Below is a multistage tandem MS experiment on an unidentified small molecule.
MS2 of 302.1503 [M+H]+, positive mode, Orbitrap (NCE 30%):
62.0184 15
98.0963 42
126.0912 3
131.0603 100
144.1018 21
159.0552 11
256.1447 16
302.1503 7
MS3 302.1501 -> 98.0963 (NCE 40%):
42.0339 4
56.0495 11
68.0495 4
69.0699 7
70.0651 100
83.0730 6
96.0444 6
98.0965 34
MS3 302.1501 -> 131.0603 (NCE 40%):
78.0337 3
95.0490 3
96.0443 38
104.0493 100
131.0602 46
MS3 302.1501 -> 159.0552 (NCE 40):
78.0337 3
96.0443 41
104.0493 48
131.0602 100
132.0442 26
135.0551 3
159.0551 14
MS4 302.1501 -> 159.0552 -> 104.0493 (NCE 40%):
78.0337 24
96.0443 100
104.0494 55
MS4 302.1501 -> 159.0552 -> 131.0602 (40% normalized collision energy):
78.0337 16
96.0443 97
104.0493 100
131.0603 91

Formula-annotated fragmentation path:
C16H20N3O3+ -(C10H8N2O3)-> C6H12N+
C16H20N3O3+ -(C8H13NO3)-> C8H7N2+
C16H20N3O3+ -(C7H13NO2)-> C9H7N2O+ -(C2HNO)-> C7H6N+
C16H20N3O3+ -(C7H13NO2)-> C9H7N2O+ -(CO)-> C8H7N2+
Which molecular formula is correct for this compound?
C16H19N3O3
Structure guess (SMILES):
CC1(C(=O)O)CCCN(C(=O)Cc2cnn3ccccc23)C1
